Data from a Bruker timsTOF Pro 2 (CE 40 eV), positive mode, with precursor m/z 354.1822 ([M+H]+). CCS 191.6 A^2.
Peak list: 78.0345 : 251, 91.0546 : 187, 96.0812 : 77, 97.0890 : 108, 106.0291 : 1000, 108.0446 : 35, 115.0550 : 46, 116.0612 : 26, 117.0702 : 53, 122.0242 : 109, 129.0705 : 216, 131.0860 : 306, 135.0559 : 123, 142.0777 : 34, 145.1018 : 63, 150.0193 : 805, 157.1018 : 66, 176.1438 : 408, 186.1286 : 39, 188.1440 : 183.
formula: C20H23N3O3
smiles: CN1CCCC(CNC(=O)c2ccc(C(=O)O)nc2)C1c1ccccc1
